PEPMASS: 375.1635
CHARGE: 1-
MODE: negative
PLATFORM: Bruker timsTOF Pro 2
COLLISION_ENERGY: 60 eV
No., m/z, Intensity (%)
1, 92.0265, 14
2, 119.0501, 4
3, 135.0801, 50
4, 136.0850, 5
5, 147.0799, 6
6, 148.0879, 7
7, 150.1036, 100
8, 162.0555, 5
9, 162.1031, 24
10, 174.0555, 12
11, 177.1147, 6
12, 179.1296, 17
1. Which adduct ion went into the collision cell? [M-H]-
2. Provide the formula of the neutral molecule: C19H22F2N4O2
3. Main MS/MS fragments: 179.1296 C9H15N4-; 162.1031 C9H12N3-; 150.1036 C8H12N3-
4. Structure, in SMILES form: CCc1nc(C2CCN(C(=O)c3ccc(OC4CC4(F)F)cc3)CC2)n[nH]1
5. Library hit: 1-[4-(2,2-difluorocyclopropoxy)benzoyl]-4-(5-ethyl-1H-1,2,4-triazol-3-yl)piperidine
